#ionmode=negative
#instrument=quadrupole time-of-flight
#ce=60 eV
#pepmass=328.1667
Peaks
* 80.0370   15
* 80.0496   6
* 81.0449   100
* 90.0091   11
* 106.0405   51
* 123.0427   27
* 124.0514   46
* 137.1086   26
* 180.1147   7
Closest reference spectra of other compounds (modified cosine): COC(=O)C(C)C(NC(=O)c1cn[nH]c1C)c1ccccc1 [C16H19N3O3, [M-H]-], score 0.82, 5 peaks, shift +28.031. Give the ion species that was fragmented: [M-H]-. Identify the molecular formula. C18H23N3O3. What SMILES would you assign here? Cc1c(C(=O)NCC(C(=O)O)c2ccccc2)cnn1C(C)(C)C.
